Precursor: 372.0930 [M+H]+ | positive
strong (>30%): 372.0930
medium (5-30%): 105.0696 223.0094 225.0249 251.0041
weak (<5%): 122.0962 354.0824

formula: C19H18ClN3OS
fragments: 251.0041 C11H8ClN2OS+, 225.0249 C10H10ClN2S+, 105.0696 C8H9+
rdbe: 12
smiles: O=C(Cc1csc(Nc2cccc(Cl)c2)n1)NCCc1ccccc1
instrument: Orbitrap ID-X
collision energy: NCE 20
